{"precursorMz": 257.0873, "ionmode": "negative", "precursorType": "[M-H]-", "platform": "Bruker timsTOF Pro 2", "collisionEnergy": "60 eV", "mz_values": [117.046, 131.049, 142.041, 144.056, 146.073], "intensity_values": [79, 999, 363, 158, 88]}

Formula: C13H14N4S
Smiles: Cc1ncsc1CN(C)c1nc2ccccc2[nH]1
